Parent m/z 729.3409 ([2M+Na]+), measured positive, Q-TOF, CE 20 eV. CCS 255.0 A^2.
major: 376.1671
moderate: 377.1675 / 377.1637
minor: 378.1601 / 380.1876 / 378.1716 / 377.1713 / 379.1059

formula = C17H27N3O3S
precursor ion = C34H54N6NaO6S2+
